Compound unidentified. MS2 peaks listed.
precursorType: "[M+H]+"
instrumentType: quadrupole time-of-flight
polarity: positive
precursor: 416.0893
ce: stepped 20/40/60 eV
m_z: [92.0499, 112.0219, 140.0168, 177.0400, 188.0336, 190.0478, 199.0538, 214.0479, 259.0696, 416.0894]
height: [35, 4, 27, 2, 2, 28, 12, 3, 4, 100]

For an [M+H]+ ion, the uncharged species has mass 416.0893 - 1.0073 = 415.0820 Da.
Formula: C17H16F3N3O4S, +1.6 ppm, RDBE 10 (one of 227 candidates at 10 ppm).
Candidate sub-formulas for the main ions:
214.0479 C10H7F3NO+, loss of C7H10N2O3S
199.0538 C8H11N2O2S+, loss of C9H6F3NO2
190.0478 C8H7F3NO+, loss of C9H10N2O3S
140.0168 C6H6NOS+, loss of C11H11F3N2O3
112.0219 C5H6NS+, loss of C12H11F3N2O4
92.0499 C6H6N+, loss of C11H11F3N2O4S
Everything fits C1(NS(=O)(=O)c2ccc(C)nc2)CCN(c2cccc(OC(F)(F)F)c2)C1=O, a C17H16F3N3O4S molecule.
